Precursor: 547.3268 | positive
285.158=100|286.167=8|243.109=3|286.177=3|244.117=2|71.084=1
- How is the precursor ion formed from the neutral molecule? [2M+Na]+
- MONOISOTOPIC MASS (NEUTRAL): 262.1681
- So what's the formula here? C15H22N2O2
- Structural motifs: amide, pyrrolidine
- What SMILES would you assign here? CC(C)c1cc(C(=O)N2CC3CCCCC3C2)on1
- Which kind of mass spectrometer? Bruker timsTOF Pro 2
- Collision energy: 60 eV
- CCS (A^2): 252.2
